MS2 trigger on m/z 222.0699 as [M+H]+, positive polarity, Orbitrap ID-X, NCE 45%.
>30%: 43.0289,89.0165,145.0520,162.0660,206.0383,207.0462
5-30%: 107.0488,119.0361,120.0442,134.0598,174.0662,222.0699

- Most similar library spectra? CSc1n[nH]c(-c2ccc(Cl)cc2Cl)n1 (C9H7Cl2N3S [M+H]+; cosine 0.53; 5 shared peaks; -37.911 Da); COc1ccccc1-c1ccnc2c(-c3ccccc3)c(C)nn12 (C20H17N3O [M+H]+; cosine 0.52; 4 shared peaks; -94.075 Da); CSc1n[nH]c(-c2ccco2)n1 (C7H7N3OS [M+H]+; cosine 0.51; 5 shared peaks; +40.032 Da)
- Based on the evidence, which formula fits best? C10H11N3OS
- What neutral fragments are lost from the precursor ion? CH3 (a methyl radical) to 207.0462, CH4S (methanethiol) to 174.0662
- Compound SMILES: [nH]1nc(SC)nc1-c1ccccc1OC
